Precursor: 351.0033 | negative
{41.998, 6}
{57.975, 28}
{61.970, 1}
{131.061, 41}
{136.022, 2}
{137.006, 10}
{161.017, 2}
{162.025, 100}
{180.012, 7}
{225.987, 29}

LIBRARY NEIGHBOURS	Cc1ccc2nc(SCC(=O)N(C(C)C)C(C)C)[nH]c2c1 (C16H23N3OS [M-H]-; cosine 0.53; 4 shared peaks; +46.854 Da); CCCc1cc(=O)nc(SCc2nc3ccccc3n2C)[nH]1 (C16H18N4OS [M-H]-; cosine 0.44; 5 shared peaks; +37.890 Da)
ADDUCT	[M-H]-
NEUTRAL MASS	352.0107
CANDIDATE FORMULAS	C15H13ClN2O2S2 (-0.3 ppm), C16H5F5N2S (+3.5 ppm), C22H6FO2P (+4.6 ppm); 78 CHNOPSFCl formulas within 5 ppm
FORMULA	C15H13ClN2O2S2
FRAGMENTS	180.012 C8H6NO2S-; 57.975 CNS-
SMILES	Cc1ccc2c(c1)NC(SCc1ccccc1Cl)=NS2(=O)=O
INSTRUMENT	Orbitrap ID-X
COLLISION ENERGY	NCE 60
